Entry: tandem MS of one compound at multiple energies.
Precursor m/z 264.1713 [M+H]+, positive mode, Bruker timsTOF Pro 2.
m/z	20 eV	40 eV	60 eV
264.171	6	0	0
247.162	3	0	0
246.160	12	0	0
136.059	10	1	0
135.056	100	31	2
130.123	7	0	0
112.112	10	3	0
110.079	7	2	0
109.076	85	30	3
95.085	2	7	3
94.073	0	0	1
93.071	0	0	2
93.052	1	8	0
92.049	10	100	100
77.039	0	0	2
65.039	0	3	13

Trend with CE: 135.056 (C7H7N2O+) dominant early, 92.049 (C6H6N+) dominant late.
Fragment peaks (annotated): 246.160 C14H20N3O+, 135.056 C7H7N2O+, 112.112 C7H14N+, 109.076 C6H9N2+, 92.049 C6H6N+, 65.039 C5H5+. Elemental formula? C14H21N3O2. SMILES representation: O=C(NCc1ccccn1)NCC1(O)CCCCC1.
